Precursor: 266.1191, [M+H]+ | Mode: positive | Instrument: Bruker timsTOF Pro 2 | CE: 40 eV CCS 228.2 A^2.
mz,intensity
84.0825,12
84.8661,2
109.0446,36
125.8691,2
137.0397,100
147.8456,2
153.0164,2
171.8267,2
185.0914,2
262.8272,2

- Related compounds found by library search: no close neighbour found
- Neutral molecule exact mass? 265.1114
- Best-fit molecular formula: C14H16FNO3
- Which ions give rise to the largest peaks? 137.0397 C8H6FO+; 109.0446 C7H6F+; 84.0825 C5H10N+
- Suggested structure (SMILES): c1(C)ccc(C(=O)NC2(C(=O)O)CCCC2)cc1F
